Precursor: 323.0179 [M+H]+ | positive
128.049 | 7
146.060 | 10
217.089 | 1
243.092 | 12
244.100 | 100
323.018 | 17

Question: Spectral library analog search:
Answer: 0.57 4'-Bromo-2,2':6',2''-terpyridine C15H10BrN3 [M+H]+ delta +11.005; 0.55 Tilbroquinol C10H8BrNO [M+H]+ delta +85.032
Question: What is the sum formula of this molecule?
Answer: C17H11BrN2
Question: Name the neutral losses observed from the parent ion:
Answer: Br (a bromine radical) to 244.100, BrH (hydrogen bromide) to 243.092
Question: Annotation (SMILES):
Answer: c1cc2ccccc2n2cc(-c3ccc(Br)cc3)nc12
Question: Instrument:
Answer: Orbitrap ID-X
Question: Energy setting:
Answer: NCE 60
